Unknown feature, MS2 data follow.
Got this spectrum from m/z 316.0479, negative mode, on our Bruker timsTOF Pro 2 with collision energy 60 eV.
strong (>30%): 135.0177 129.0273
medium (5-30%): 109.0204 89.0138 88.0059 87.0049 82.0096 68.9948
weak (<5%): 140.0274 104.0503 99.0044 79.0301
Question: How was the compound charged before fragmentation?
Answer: [M-H]-
Question: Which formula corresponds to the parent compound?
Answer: C13H11ClF3N3O
Question: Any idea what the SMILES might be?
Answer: Cc1ccc(NC(=O)Cn2ccc(C(F)(F)F)n2)c(Cl)c1
